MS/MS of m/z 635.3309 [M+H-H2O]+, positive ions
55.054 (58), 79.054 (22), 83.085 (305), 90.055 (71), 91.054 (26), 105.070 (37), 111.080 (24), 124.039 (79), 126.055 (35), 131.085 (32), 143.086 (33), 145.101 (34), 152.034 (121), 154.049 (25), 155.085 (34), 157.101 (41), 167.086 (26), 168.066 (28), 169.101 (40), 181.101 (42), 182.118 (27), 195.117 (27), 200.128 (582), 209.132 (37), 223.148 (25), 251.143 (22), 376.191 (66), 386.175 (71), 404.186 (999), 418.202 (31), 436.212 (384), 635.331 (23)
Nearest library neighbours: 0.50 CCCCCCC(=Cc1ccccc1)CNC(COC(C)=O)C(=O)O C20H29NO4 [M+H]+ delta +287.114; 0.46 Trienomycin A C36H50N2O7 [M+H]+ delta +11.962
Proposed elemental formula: C36H48N2O9
Annotate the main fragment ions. 436.212 C26H30NO5+; 404.186 C25H26NO4+; 200.128 C10H18NO3+; 124.039 C6H6NO2+; 83.085 C6H11+
Total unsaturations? 14
Best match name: Hydroxymycotrienin A
Molecular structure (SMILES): C1(=O)C2=CC(=O)C(O)=C1CCC=C(C)C(O)C(C)C(OC(=O)C(C)NC(=O)C1CCCCC1)CC=CC=CC=CC(OC)CC(=O)N2
MS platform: Orbitrap ID-X
Collision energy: stepped or merged NCE 15/20/60
